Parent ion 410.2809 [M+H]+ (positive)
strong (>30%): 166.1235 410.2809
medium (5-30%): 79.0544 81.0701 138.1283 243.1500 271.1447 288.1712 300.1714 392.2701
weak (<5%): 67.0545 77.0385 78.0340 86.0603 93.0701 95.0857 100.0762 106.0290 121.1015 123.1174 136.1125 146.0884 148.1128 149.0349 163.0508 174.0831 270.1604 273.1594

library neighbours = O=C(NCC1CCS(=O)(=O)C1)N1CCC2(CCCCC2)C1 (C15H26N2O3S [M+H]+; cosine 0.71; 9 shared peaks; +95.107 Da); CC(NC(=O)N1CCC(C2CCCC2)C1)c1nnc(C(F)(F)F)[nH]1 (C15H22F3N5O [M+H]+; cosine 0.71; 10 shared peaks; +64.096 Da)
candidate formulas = C17H37ClFN7O (+1.0 ppm), C22H36FN3O3 (-1.1 ppm), C25H35N3O2 (+1.7 ppm), C20H35F4N3O (+4.9 ppm); 35 CHNOPSFCl formulas within 10 ppm
formula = C25H35N3O2
smiles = O=C(c1ccc(C(=O)N2CCCC2C2CCCC2)nc1)N1CCCC1C1CCCC1
instrument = Bruker timsTOF Pro 2
collision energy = 20/40/60 eV combined
ccs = 214.8
